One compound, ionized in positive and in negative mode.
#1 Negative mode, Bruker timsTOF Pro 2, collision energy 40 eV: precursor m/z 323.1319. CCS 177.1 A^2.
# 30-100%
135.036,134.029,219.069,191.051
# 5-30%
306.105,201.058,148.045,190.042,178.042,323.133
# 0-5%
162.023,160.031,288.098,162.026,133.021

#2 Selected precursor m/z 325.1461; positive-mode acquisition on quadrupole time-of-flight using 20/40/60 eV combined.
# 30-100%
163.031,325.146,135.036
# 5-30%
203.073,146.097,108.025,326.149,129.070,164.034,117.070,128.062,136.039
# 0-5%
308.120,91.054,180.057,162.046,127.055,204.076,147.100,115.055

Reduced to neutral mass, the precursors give 324.1392 from 323.1319 as [M-H]-; 324.1388 from 325.1461 as [M+H]+.
- Which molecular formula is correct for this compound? C18H17FN4O
- Fragment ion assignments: from the [M-H]- precursor, 306.105 C18H13FN3O-, 219.069 C10H8FN4O-, 201.058 C10H6FN4-, 135.036 C7H4FN2-, 134.029 C7H3FN2-
- Top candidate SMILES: NC1CN(C(=O)c2cc(F)cc3[nH]cnc23)CC1c1ccccc1
- Proposed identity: (3S,4R)-1-(6-fluoro-1H-1,3-benzodiazole-4-carbonyl)-4-phenylpyrrolidin-3-amine
